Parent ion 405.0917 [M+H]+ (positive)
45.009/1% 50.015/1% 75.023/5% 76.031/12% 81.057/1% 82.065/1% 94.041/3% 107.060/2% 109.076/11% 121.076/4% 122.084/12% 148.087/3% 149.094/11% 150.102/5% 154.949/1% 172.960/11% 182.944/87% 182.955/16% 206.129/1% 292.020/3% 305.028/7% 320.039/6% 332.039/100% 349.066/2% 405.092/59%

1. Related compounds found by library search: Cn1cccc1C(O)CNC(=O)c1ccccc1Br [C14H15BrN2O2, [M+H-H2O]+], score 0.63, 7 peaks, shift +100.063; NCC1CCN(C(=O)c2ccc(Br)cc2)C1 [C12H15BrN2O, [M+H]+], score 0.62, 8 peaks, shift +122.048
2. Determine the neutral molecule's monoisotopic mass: 404.0848
3. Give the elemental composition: C18H21BrN4O2
4. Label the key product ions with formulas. 332.039 C15H15BrN3O+, 320.039 C14H15BrN3O+, 182.944 C7H4BrO+, 149.094 C8H11N3+, 122.084 C7H10N2+, 109.076 C6H9N2+, 76.031 C6H4+, 75.023 C6H3+
5. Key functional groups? amide; benzene ring; imidazole; aryl bromide
6. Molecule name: N-{[5-(3-BROMOBENZOYL)-3-METHYL-3H,4H,5H,6H,7H-IMIDAZO[4,5-C]PYRIDIN-2-YL]METHYL}PROPANAMIDE
7. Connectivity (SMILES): CCC(=O)NCc1nc2c(n1C)CN(C(=O)c1cccc(Br)c1)CC2
8. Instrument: Orbitrap ID-X, MSn scans merged into one pseudo-MS2
9. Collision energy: NCE 20/30/40/60 merged
